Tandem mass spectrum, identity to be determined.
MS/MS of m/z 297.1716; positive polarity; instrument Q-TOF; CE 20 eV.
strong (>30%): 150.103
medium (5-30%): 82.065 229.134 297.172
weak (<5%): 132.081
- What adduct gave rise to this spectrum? [M+H]+
- Theoretical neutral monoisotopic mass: 296.1637
- Formula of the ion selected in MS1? C17H21N4O+
- For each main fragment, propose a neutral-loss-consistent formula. 229.134 C14H17N2O+; 150.103 C8H12N3+; 82.065 C5H8N+
- Fragment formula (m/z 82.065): C5H8N+
- Interpret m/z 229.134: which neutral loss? C3H4N2
- Best-fit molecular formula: C17H20N4O
- How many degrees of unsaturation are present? 10
- Structural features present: amide; tertiary amine; benzene ring; pyrazole
- Which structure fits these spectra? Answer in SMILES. CC(C(=O)N1CCc2ccccc21)N1CC(n2cccn2)C1
- So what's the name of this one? 1-(2,3-dihydro-1H-indol-1-yl)-2-[3-(1H-pyrazol-1-yl)azetidin-1-yl]propan-1-one
